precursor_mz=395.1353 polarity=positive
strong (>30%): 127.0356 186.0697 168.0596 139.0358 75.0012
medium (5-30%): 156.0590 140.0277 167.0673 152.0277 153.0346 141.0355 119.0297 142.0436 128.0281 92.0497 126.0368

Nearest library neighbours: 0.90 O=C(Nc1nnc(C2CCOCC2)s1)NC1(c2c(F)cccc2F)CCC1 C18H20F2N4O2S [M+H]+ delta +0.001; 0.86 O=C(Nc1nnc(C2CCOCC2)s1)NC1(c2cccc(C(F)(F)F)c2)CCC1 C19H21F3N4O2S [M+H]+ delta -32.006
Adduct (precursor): [M+H]+
Molecule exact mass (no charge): 394.1275
Elemental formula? C18H20F2N4O2S
Elemental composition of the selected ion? C18H21F2N4O2S+
Which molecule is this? 3-[1-(2,4-difluorophenyl)cyclobutyl]-1-[5-(oxan-4-yl)-1,3,4-thiadiazol-2-yl]urea
Assigned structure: O=C(Nc1nnc(C2CCOCC2)s1)NC1(c2ccc(F)cc2F)CCC1
Instrument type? Bruker timsTOF Pro 2
Collision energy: 60 eV
Collision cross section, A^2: 194.5
